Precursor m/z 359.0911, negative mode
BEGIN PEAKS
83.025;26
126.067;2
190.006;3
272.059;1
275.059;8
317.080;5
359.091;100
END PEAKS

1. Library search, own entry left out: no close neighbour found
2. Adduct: [M-H]-
3. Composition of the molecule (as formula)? C17H17ClN4O3
4. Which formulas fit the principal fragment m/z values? 317.080 C15H14ClN4O2-; 275.059 C14H12ClN2O2-; 190.006 C10H5ClNO-; 83.025 C3H3N2O-
5. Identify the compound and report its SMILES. Cc1nc(C2CN(C(=O)Cc3c[nH]c4ccc(Cl)cc34)CCO2)no1
6. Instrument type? Orbitrap ID-X
7. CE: 20% (normalized)
